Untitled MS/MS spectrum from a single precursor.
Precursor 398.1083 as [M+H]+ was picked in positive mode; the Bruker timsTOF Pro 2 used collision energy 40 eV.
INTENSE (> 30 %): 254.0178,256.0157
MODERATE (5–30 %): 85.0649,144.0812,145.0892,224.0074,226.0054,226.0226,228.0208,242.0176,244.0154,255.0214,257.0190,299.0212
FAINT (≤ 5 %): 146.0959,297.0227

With [M+H]+ as the ion type, we get M = 398.1083 - 1.0073 = 397.1010.
Allowing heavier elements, C17H24BrN3O3 fits at +2.3 ppm (RDBE 7).
Top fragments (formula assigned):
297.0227 C12H14BrN2O2+, loss of C5H11NO
254.0178 C11H13BrNO+, loss of C6H12N2O2
242.0176 C10H13BrNO+, loss of C7H12N2O2
226.0226 C10H13BrN+, loss of C7H12N2O3
224.0074 C10H11BrN+, loss of C7H14N2O3
146.0959 C10H12N+, loss of C7H13BrN2O3
145.0892 C10H11N+, loss of C7H14BrN2O3
144.0812 C10H10N+, loss of C7H15BrN2O3
85.0649 C5H9O+, loss of C12H16BrN3O2
For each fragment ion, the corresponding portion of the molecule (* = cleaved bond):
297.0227 *C(=O)NCc1ccc(Br)cc1N1CCOCC1
254.0178 *Cc1ccc(Br)cc1N1CCOCC1
242.0176 *c1ccc(Br)cc1N1CCOCC1
85.0649 *C1CC1(C)OC
Compound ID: rac-1-{[4-bromo-2-(morpholin-4-yl)phenyl]methyl}-3-[(1R,2S)-2-methoxy-2-methylcyclopropyl]urea; molecular formula C17H24BrN3O3; SMILES COC1(C)CC1NC(=O)NCc1ccc(Br)cc1N1CCOCC1
